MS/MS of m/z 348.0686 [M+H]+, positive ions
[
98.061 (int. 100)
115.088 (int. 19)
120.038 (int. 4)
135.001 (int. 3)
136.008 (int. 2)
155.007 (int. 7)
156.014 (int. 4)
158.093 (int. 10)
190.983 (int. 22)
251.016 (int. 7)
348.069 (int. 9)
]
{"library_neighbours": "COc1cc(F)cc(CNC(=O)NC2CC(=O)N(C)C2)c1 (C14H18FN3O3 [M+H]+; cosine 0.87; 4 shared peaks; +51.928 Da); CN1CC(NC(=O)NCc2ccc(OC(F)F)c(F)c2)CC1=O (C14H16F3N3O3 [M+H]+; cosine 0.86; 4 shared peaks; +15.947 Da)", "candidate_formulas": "C14H12F3NO6 (-1.0 ppm), C14H16Cl2FN3O2 (+2.8 ppm), C12H17F4NO2S2 (-6.8 ppm), C17H12ClF2N3O (-6.8 ppm); 101 CHNOPSFCl formulas within 10 ppm", "formula": "C14H16Cl2FN3O2", "fragments": "251.016 C9H10Cl2FN2O+; 190.983 C8H6Cl2F+; 158.093 C6H12N3O2+; 115.088 C5H11N2O+; 98.061 C5H8NO+", "smiles": "CC(NC(=O)NC1CC(=O)N(C)C1)c1cc(F)c(Cl)cc1Cl", "name": "1-[1-(2,4-dichloro-5-fluorophenyl)ethyl]-3-[(3S)-1-methyl-5-oxopyrrolidin-3-yl]urea", "instrument": "Bruker timsTOF Pro 2", "collision_energy": "stepped 20/40/60 eV"}
